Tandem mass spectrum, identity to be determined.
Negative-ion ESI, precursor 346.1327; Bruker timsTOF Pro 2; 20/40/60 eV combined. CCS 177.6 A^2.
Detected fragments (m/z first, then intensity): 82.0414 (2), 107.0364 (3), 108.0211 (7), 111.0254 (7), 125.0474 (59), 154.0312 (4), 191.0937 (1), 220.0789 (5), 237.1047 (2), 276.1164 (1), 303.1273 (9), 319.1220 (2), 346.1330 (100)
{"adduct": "[M-H]-", "formula": "C16H18FN5O3", "name": "5-amino-1-[1-(2-fluoro-6-hydroxybenzoyl)piperidin-4-yl]-1H-imidazole-4-carboxamide", "smiles": "NC(=O)c1ncn(C2CCN(C(=O)c3c(O)cccc3F)CC2)c1N"}
